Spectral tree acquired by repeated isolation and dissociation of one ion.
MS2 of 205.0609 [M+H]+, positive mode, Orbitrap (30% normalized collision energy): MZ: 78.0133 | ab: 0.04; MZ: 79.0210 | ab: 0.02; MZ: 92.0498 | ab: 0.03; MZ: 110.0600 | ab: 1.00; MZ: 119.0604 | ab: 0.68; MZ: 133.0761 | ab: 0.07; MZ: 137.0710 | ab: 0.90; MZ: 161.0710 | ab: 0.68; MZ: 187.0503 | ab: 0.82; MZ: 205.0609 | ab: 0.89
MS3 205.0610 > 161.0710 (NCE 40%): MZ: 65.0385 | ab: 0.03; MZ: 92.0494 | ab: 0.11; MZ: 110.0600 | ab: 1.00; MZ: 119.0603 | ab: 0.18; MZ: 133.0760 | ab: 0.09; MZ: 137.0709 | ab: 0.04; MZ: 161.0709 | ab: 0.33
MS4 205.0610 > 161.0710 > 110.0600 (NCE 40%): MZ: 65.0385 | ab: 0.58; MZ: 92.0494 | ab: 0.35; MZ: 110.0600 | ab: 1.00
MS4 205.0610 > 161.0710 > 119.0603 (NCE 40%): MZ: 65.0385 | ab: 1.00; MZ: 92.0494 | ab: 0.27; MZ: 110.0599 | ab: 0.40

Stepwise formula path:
C10H9N2O3+ -(CO2)-> C9H9N2O+ -(C3HN)-> C6H8NO+
C10H9N2O3+ -(CO2)-> C9H9N2O+ -(C2H2O)-> C7H7N2+
Formula	C10H8N2O3
Smiles	Cc1ccc2ncc(C(=O)O)c(=O)n2c1
